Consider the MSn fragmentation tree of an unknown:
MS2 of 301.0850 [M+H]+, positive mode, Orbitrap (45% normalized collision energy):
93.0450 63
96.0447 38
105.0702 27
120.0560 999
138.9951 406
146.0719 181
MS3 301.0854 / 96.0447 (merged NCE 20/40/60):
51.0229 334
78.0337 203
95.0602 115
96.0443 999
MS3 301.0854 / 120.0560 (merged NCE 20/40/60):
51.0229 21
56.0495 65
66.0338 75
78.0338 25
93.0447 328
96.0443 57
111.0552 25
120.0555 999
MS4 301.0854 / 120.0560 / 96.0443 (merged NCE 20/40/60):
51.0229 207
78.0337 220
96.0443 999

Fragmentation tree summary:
C15H14ClN4O+, minus C9H8ClNO gives C6H6N3+
formula: C15H13ClN4O
smiles: CC(NC(=O)c1ccc(Cl)cc1)c1nnc2ccccn12
